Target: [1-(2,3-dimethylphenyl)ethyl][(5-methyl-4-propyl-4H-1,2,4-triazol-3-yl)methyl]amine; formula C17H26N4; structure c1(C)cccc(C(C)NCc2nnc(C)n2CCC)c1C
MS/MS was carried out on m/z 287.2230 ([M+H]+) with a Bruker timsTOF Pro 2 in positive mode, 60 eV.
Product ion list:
strong (>30%): 84.0559 [C3H6N3+] 91.0544 [C7H7+] 96.0564 [C4H6N3+] 105.0697 [C8H9+] 115.0550 [C9H7+] 117.0706 [C9H9+] 133.1003 [C10H13+]
medium (5-30%): 77.0385 [C6H5+] 79.0540 118.0768 [C9H10+] 131.0856 [C10H11+]
weak (<5%): 93.0696 [C7H9+] 97.0768 103.0517 113.0807 [C4H9N4+] 138.1032 [C7H12N3+]
